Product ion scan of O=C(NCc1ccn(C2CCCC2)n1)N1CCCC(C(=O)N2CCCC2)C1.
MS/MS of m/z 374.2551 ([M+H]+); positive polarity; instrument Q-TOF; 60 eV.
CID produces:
81.0452:100[C4H5N2+] 84.0812:68[C5H10N+] 98.0604:67[C5H8NO+] 154.1230:39[C9H16NO+] 149.1078:26[C9H13N2+] 72.0813:19[C4H10N+] 112.0761:16[C6H10NO+] 183.1498:13[C10H19N2O+] 83.0603:3[C4H7N2+] 69.0706:2[C5H9+] 70.0656:2[C4H8N+] 181.1341:2[C10H17N2O+]
